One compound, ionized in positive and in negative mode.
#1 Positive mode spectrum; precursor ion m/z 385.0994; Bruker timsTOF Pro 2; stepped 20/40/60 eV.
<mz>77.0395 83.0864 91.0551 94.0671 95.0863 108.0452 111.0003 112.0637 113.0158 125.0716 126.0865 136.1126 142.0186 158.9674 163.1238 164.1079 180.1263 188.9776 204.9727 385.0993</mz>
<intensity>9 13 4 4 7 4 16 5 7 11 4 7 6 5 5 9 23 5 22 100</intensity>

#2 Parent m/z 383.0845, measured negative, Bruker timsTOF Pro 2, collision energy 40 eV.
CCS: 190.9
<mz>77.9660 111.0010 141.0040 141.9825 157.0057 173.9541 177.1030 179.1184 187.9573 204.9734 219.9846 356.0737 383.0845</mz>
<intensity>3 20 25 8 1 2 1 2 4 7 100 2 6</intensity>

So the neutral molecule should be 384.0921 from 385.0994 as [M+H]+, 384.0918 from 383.0845 as [M-H]-.
Identify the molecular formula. C17H21ClN2O4S. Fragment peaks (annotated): from the [M-H]- precursor, 219.9846 C7H7ClNO3S-, 204.9734 C7H6ClO3S-, 187.9573 C6H3ClNO2S-, 111.0010 C6H4Cl-. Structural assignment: COc1ccc(Cl)cc1S(=O)(=O)Nc1onc(C2CCCCC2)c1C.
